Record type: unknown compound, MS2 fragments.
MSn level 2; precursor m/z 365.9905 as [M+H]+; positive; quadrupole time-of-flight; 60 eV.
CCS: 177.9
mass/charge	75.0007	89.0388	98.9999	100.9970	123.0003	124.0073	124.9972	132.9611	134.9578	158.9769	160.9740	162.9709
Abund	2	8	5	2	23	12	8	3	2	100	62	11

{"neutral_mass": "364.9826", "precursor_ion": "C12H14Cl2N3O2S2+", "fragments": "158.9769 C7H5Cl2+; 124.0073 C7H5Cl+; 123.0003 C7H4Cl+; 89.0388 C7H5+", "formula": "C12H13Cl2N3O2S2", "rdbe": "7", "groups": "aniline nitrogen; benzene ring; aryl chloride", "smiles": "CCCNc1nnc(S(=O)(=O)Cc2ccc(Cl)cc2Cl)s1"}
